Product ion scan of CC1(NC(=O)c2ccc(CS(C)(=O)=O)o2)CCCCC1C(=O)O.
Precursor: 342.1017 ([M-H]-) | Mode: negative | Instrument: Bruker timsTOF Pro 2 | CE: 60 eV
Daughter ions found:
# m/z | Abund
78.985 | 100
123.032 | 29
63.961 | 27
166.089 | 13
122.024 | 12
263.119 | 6
95.013 | 6
96.009 | 5
96.022 | 3
